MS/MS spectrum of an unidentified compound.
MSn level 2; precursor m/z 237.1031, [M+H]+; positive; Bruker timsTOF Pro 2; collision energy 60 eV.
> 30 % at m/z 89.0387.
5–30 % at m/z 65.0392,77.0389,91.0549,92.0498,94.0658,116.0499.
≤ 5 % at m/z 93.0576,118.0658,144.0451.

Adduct [M+H]+ -> M = 237.1031 - 1.0073 = 236.0958 Da
Q: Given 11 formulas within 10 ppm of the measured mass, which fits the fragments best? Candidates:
C12H13FN2O2 -1.2 ppm, 100%
C13H17O2P -3.4 ppm, 80%
C15H12N2O +3.6 ppm, 100%
Parsimony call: C15H12N2O (+3.6 ppm, RDBE 11) beats C12H13FN2O2, which covers the fragments equally but needs more heteroatom kinds.
Fragment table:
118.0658 C8H8N+, loss of C7H5NO
116.0499 C8H6N+, loss of C7H7NO
94.0658 C6H8N+, loss of C9H5NO
92.0498 C6H6N+, loss of C9H7NO
77.0389 C6H5+, loss of C9H8N2O; phenyl
The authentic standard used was N-Phenyl-1H-indole-2-carboxamide, C15H12N2O, SMILES O=C(Nc1ccccc1)c1cc2ccccc2[nH]1.
